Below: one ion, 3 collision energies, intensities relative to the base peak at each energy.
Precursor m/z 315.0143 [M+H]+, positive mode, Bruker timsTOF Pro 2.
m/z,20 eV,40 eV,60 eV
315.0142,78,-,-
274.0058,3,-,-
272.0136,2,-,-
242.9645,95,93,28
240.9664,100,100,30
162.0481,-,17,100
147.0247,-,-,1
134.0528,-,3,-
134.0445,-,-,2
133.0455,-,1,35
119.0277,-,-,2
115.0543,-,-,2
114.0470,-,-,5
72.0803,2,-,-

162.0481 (C10H7FO+) becomes the base peak at high energy, while 240.9664 (C10H7BrFO+) holds that role at low energy.
1. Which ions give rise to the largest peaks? 240.9664 C10H7BrFO+, 162.0481 C10H7FO+, 133.0455 C9H6F+
2. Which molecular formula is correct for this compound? C12H12BrFN2O2
3. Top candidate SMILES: CN1C(=O)NC2CC1(C)Oc1c(F)cc(Br)cc12
